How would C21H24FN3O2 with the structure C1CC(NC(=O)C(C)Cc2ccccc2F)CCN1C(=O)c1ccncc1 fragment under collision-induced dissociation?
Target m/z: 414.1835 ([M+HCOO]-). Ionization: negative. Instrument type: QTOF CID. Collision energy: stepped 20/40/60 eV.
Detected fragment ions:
strong (>30%): 160.077 348.173 368.179 [C21H23FN3O2-]
medium (5-30%): 121.041 [C6H5N2O-] 158.061 [C10H8NO-]
weak (<5%): 144.046 [C9H6NO-]
Collision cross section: 201.2
